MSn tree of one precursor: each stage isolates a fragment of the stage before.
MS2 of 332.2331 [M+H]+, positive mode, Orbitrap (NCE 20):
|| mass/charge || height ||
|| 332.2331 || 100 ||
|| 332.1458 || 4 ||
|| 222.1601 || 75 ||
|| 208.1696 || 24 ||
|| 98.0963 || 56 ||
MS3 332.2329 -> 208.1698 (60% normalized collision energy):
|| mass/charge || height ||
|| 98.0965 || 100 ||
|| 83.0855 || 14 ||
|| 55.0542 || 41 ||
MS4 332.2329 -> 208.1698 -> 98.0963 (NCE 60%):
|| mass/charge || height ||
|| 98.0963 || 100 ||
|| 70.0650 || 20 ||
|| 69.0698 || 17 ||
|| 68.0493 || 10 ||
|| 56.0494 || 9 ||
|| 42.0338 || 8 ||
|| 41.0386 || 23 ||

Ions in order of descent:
C19H30N3O2+ -(C6H8N2O)-> C13H22NO+ -(C7H10O)-> C6H12N+
Chemical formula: C19H29N3O2. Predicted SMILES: Cc1ncn(CC2CCN(C(=O)CC3CCCC3)CC2)c(=O)c1C. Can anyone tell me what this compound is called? 3-{[1-(2-cyclopentylacetyl)piperidin-4-yl]methyl}-5,6-dimethyl-3,4-dihydropyrimidin-4-one.
